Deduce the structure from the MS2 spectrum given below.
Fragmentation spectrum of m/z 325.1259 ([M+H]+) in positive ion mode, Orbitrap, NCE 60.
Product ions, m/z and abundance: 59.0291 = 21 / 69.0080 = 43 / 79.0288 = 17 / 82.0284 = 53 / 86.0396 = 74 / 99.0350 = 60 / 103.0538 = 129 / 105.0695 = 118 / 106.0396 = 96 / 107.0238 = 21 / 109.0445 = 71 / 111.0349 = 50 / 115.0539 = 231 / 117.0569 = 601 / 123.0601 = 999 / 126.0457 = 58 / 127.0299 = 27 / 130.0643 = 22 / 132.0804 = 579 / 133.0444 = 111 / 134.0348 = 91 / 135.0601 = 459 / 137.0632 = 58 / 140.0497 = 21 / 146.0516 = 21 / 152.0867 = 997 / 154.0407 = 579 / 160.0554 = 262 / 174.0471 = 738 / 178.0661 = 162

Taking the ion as [M+H]+, the neutral mass is 325.1259 - 1.0073 = 324.1186 Da.
The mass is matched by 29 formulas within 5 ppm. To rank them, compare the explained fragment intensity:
C15H15F3N4O -3.6 ppm, 100%
C11H22FN4O2PS +0.3 ppm, 90%
C10H18F2N6O2S +1.9 ppm, 87%
C7H17ClF4N8 -4.5 ppm, 77%
With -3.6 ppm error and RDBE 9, C15H15F3N4O fits the fragments better than the alternatives.
How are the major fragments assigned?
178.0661 C10H9FNO+, loss of C5H7F2N3
174.0471 C6H6F2N3O+, loss of C9H10FN
160.0554 C10H7FN+, loss of C5H9F2N3O
154.0407 C6H5FN3O+, loss of C9H11F2N
152.0867 C9H11FN+, loss of C6H5F2N3O
135.0601 C9H8F+, loss of C6H8F2N4O
132.0804 C9H10N+, loss of C6H6F3N3O
123.0601 C8H8F+, loss of C7H8F2N4O
115.0539 C9H7+, loss of C6H9F3N4O
For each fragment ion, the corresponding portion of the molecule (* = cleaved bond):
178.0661 *C(=O)N1CCc2cc(F)ccc2C1
174.0471 *C(=O)Nc1ccn(CC(F)F)n1
152.0867 *N1CCc2cc(F)ccc2C1
135.0601 *CCc1cc(F)ccc1C*
The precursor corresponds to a C15H15F3N4O species with structure C(C(F)F)n1ccc(NC(=O)N2CCc3cc(F)ccc3C2)n1.
